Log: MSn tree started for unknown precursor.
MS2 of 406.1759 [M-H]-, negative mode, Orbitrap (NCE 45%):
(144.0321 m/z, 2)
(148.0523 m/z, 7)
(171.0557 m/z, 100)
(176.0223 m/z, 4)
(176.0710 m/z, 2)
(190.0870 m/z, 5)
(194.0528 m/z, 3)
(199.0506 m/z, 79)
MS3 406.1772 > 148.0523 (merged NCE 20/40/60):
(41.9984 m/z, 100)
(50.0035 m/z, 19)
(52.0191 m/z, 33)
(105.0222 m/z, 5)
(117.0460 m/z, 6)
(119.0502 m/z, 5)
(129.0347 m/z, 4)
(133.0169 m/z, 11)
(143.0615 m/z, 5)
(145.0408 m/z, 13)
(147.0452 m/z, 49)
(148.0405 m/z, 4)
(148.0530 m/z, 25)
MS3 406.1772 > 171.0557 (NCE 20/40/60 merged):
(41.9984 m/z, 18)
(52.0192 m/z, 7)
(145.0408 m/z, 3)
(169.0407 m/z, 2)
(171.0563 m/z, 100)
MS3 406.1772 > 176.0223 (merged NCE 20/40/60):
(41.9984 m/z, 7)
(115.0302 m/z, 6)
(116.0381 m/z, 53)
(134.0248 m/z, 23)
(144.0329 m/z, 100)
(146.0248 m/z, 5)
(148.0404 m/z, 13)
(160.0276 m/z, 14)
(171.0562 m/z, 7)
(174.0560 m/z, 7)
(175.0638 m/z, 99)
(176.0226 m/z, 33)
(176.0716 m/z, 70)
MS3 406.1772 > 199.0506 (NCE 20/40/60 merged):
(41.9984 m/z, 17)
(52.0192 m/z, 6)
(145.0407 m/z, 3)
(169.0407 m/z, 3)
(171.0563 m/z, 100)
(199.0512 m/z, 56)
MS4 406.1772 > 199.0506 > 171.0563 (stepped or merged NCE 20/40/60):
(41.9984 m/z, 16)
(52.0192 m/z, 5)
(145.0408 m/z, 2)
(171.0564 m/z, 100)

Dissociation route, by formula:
C23H24N3O4- -(C13H17NO3)-> C10H7N2O-
C23H24N3O4- -(C12H17NO2)-> C11H7N2O2- -(CO)-> C10H7N2O-
formula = C23H25N3O4
smiles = COc1ccc(C2CCCN2C(=O)CCc2nc(=O)c3ccccc3[nH]2)cc1OC
name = 2-{3-[2-(3,4-dimethoxyphenyl)pyrrolidin-1-yl]-3-oxopropyl}-3,4-dihydroquinazolin-4-one
